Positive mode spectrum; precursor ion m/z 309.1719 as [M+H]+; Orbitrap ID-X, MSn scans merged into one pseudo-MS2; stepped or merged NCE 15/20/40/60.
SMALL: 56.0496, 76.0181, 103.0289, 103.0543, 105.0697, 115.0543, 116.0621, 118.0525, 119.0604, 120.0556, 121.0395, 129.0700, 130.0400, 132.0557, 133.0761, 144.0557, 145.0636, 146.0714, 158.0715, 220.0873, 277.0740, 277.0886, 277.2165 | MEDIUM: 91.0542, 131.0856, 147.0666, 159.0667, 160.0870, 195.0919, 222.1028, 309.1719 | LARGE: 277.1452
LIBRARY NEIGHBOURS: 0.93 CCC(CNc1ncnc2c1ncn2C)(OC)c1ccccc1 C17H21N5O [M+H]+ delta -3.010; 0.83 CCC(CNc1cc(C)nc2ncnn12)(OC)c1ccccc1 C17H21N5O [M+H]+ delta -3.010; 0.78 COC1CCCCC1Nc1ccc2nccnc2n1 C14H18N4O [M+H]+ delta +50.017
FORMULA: C18H20N4O
PRECURSOR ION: C18H21N4O+
FRAGMENTS: 277.1452 C17H17N4+, 159.0667 C8H7N4+, 147.0666 C7H7N4+, 132.0557 C7H6N3+, 131.0856 C10H11+, 129.0700 C10H9+, 116.0621 C9H8+, 91.0542 C7H7+
SMILES: c1cncc2ncnc(NCC(CC)(OC)c3ccccc3)c12
